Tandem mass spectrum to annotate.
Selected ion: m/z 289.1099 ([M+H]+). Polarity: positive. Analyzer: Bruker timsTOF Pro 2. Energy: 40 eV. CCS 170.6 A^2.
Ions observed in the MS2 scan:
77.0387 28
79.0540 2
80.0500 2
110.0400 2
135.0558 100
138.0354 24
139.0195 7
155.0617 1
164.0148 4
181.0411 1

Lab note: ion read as [M+H]+, so M = 289.1099 - 1.0073 = 288.1026 Da.
Mass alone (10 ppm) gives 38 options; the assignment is C14H13FN4O2, error +1.3 ppm, RDBE 10.
The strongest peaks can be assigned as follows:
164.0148 C8H3FNO2+, loss of C6H11N3
138.0354 C7H5FNO+, loss of C7H9N3O
135.0558 C7H7N2O+, loss of C7H7FN2O
77.0387 C6H5+, loss of C8H9FN4O2; phenyl
Bond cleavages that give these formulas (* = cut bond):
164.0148 *C(=O)Nc1ccc(C(*)=O)c(F)c1
138.0354 *c1ccc(C(N)=O)c(F)c1
135.0558 *C(=O)c1cc(C2CC2)[nH]n1
Candidate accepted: C(=O)(Nc1ccc(C(N)=O)c(F)c1)c1cc(C2CC2)[nH]n1, C14H13FN4O2.
